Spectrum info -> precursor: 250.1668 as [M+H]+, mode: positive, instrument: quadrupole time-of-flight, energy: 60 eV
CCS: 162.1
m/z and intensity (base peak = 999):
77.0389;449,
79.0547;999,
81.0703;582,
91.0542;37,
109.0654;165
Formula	C12H19N5O
Fragments	109.0654 C7H9O+, 91.0542 C7H7+, 81.0703 C6H9+, 79.0547 C6H7+, 77.0389 C6H5+
Groups	amide
Name	N-[1-(1H-1,2,3,4-tetrazol-5-yl)butyl]bicyclo[3.1.0]hexane-6-carboxamide
Smiles	C12CCCC1C2C(=O)NC(CCC)c1nnn[nH]1
